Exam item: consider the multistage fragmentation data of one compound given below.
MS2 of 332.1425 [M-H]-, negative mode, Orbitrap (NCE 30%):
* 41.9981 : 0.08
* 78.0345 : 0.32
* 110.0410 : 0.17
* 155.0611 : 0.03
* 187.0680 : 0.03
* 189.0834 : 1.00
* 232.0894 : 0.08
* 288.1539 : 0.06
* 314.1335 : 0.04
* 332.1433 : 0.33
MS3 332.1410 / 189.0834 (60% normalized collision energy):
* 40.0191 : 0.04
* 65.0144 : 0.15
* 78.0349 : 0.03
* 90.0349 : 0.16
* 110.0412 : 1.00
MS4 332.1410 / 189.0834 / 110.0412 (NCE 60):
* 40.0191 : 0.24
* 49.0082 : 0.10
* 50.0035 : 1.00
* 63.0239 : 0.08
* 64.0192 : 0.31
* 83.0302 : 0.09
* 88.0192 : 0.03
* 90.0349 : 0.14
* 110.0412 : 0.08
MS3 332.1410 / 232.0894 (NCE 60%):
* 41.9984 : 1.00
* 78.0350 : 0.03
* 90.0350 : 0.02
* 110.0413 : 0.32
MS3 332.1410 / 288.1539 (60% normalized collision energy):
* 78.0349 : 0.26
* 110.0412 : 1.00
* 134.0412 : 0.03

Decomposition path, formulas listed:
C17H19FN3O3-, minus C6H9NO3 gives C11H10FN2-
C17H19FN3O3-, minus C5H8O2 gives C12H11FN3O-
C17H19FN3O3-, minus CO2 gives C16H19FN3O-
What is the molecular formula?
C17H20FN3O3
Write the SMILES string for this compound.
C(NC(=O)c1cnn(-c2ccc(F)cc2)c1CC)C(C)CC(=O)O
